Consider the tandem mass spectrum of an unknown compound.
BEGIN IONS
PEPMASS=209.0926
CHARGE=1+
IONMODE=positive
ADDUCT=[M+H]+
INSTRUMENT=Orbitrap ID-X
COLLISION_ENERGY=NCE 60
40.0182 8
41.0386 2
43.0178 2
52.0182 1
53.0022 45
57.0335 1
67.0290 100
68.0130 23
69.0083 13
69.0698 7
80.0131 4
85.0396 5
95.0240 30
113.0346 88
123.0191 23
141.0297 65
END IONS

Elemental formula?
C10H12N2O3
Which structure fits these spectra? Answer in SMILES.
O=C(O)c1ccc(OC2CCCC2)nn1
